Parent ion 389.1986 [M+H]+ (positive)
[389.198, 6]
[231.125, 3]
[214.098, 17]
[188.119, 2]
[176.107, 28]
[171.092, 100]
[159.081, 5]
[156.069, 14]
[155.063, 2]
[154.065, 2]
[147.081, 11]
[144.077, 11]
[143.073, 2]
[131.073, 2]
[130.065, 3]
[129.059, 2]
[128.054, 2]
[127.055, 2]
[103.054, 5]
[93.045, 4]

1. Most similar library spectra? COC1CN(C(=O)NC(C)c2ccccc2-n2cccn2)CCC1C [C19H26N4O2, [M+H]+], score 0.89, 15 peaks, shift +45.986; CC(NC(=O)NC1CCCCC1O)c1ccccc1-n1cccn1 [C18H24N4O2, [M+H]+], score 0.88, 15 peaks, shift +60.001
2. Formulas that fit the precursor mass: C10H23F3N10O3 (+1.7 ppm), C20H33FO2S2 (+1.9 ppm), C23H24N4O2 (+3.6 ppm); 89 CHNOPSFCl formulas within 10 ppm
3. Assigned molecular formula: C23H24N4O2
4. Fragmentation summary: 214.098 C12H12N3O+, 176.107 C11H14NO+, 171.092 C11H11N2+
5. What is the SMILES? CC(NC(=O)N1CC=C(c2ccc(O)cc2)CC1)c1ccccc1-n1cccn1
6. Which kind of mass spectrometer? Bruker timsTOF Pro 2
7. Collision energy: stepped 20/40/60 eV
8. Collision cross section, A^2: 203.2
